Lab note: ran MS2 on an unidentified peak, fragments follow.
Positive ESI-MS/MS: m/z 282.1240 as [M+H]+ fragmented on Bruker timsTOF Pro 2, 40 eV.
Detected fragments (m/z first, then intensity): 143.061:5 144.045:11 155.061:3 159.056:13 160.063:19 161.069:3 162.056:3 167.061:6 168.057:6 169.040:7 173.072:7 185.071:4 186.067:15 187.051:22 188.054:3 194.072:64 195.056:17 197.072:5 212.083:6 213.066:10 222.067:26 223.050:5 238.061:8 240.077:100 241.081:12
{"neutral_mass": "281.1164", "precursor_ion": "C16H16N3O2+", "fragments": "240.077 C13H10N3O2+, 222.067 C13H8N3O+, 194.072 C12H8N3+, 187.051 C10H7N2O2+, 160.063 C9H8N2O+", "formula": "C16H15N3O2", "rdbe": "11", "smiles": "CC1CC(C#N)(C(=O)Nc2ccc3cc[nH]c(=O)c3c2)C1", "name": "1-cyano-3-methyl-N-(1-oxo-1,2-dihydroisoquinolin-7-yl)cyclobutane-1-carboxamide"}
